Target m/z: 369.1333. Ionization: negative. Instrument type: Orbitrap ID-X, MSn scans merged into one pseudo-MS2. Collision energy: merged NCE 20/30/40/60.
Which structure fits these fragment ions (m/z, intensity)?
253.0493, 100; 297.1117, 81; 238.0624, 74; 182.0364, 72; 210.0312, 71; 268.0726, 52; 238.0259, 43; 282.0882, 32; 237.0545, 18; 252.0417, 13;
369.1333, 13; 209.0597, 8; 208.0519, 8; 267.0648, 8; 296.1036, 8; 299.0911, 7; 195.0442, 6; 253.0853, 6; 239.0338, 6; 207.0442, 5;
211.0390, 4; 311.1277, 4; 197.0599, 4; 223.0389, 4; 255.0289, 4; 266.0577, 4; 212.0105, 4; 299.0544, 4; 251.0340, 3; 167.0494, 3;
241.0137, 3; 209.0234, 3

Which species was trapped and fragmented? [M-H]-. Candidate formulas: C16H31ClO3S2 (+0.7 ppm), C21H22O6 (-2.9 ppm), C9H20ClF5N8 (-3.7 ppm), C25H22OS (+3.9 ppm); 49 CHNOPSFCl formulas within 5 ppm. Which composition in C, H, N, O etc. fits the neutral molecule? C21H22O6. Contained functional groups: carboxylic acid, methoxy, benzene ring. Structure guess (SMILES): CCOc1cc2c(C(=O)O)cc3ccc(OC)c(OCC)c3c2cc1OC.
